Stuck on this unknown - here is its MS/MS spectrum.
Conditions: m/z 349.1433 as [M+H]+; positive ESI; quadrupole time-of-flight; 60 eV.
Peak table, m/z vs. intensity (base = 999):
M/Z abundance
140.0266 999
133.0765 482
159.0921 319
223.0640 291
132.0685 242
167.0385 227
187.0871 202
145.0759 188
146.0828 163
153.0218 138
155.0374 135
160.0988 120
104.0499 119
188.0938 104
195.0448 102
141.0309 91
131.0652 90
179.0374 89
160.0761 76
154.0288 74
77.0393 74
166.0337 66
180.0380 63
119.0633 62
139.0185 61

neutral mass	348.1353
precursor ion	C17H22ClN4O2+
fragments	223.0640 C11H12ClN2O+, 159.0921 C10H11N2+, 140.0266 C7H7ClN+, 133.0765 C8H9N2+, 132.0685 C8H8N2+
formula	C17H21ClN4O2
rdbe	9
groups	lactam, aniline nitrogen, benzene ring, aryl chloride
smiles	CCCCc1nc(CNc2cc(N3CCCC3=O)ccc2Cl)no1
